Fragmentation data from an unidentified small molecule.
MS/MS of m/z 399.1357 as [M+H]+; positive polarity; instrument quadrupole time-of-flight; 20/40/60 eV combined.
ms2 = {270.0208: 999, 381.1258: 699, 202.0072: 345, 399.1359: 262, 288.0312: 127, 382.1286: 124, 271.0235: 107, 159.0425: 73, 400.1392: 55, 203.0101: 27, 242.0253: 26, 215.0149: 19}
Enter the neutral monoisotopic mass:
398.1276
Deduce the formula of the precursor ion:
C19H22F3N2O2S+
Chemical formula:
C19H21F3N2O2S
What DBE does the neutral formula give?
9
Canonical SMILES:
CC(C)(O)C1CCN(C(=O)c2csc(Cc3cccc(C(F)(F)F)c3)n2)C1
